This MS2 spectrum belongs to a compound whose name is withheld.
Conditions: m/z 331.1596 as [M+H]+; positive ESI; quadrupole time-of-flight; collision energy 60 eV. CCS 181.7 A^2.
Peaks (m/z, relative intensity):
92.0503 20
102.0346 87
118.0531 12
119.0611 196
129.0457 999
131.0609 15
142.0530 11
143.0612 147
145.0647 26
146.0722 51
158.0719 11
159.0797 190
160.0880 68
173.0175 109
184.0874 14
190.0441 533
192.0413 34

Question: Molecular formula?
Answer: C17H22N4OS
Question: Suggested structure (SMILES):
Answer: CC(SCc1nc(N)c2ccccc2n1)C(=O)NC1CCCC1
Question: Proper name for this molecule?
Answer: 2-{[(4-aminoquinazolin-2-yl)methyl]sulfanyl}-N-cyclopentylpropanamide
